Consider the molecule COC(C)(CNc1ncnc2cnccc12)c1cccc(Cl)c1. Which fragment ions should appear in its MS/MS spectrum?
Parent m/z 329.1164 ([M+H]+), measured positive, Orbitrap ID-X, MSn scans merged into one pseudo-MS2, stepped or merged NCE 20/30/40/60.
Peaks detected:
115.0542	12
116.0620	15
146.0712	15
147.0665	9
220.0870	22
256.0636	35
297.0902	100
329.1160	8
